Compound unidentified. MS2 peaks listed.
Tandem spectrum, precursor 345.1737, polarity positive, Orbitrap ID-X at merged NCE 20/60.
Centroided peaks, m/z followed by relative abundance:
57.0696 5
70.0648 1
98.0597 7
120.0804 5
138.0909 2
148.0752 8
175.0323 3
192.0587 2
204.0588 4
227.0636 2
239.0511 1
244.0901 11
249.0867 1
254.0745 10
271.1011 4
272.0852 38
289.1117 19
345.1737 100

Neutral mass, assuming [M+H]+: 345.1737 - 1.0073 = 344.1664 Da.
There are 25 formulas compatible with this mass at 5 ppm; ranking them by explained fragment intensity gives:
C18H24N4OS -1.9 ppm, 99%
C16H26FN2O3P -0.2 ppm, 98%
C17H26ClFN2O2 -0.8 ppm, 90%
C10H20N10O4 -1.4 ppm, 90%
Candidate C18H24N4OS preferred (-1.9 ppm, RDBE 9); candidates such as C16H26FN2O3P achieve the same coverage only with more heteroatom kinds.
Fragment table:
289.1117 C14H17N4OS+, loss of butene (C4H8)
272.0852 C14H14N3OS+, loss of C4H11N
254.0745 C14H12N3S+, loss of C4H13NO
244.0901 C13H14N3S+, loss of C5H11NO
120.0804 C8H10N+, loss of C10H15N3OS
98.0597 C5H8NO+, loss of C13H17N3S
57.0696 C4H9+, loss of C14H16N4OS; butyl cation
Each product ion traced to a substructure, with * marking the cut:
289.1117 *NC(=O)C1CCN(c2ncnc3sc4c(c23)CCC4)C1
272.0852 *C(=O)C1CCN(c2ncnc3sc4c(c23)CCC4)C1
244.0901 *C1CCN(c2ncnc3sc4c(c23)CCC4)C1
98.0597 *C(=O)NC(C)(C)C
Correct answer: CC(C)(C)NC(=O)C1CCN(c2ncnc3sc4c(c23)CCC4)C1 with formula C18H24N4OS
Note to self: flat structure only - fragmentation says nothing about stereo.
